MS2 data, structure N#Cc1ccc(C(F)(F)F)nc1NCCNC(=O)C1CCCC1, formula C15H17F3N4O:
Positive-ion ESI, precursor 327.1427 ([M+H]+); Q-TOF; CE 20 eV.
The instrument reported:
minor (below 5%): [309.1331]
moderate (5-30%): [140.1075]
major (above 30% of base peak): [69.0702 97.0652 214.0590 231.0860 327.1436]
Ion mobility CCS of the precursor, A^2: 172.4
